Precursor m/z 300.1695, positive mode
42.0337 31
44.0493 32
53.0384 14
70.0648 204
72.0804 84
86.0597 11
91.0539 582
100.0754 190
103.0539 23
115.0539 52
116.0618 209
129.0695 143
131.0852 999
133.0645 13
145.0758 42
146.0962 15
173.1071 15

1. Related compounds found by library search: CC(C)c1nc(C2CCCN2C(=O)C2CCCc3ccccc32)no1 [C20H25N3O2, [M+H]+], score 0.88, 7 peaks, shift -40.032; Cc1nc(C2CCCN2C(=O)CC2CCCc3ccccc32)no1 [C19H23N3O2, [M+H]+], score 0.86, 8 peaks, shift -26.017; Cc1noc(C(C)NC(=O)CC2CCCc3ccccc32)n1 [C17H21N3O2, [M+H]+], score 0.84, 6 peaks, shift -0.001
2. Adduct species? [M+H]+
3. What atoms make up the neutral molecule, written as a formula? C17H21N3O2
4. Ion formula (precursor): C17H22N3O2+
5. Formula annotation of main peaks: 131.0852 C10H11+; 116.0618 C9H8+; 100.0754 C5H10NO+; 91.0539 C7H7+; 70.0648 C4H8N+
6. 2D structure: CN1CCOC(c2nc(Cc3ccc4c(c3)CCC4)no2)C1
7. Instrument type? Orbitrap ID-X
8. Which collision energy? NCE 60
